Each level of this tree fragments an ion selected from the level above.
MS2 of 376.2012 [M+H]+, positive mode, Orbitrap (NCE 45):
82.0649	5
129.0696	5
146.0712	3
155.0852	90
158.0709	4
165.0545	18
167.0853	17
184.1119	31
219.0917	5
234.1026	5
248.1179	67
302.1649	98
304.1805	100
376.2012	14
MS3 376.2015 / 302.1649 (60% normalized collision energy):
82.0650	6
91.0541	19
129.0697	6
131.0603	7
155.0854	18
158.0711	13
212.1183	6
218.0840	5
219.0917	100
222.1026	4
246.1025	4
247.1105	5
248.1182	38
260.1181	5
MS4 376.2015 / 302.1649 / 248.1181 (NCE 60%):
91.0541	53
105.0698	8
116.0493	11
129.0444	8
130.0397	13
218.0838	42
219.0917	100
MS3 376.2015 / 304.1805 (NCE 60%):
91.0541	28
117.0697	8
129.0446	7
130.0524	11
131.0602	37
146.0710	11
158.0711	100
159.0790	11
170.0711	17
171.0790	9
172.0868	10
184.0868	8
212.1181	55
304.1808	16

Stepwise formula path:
C23H26N3O2+, minus C3H6O2 gives C20H20N3+, minus C4H6 gives C16H14N3+
C23H26N3O2+, minus C3H4O2 gives C20H22N3+
{"formula": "C23H25N3O2", "name": "ethyl 4-(4-benzylpiperidin-1-yl)quinazoline-2-carboxylate", "smiles": "CCOC(=O)c1nc(N2CCC(Cc3ccccc3)CC2)c2ccccc2n1"}
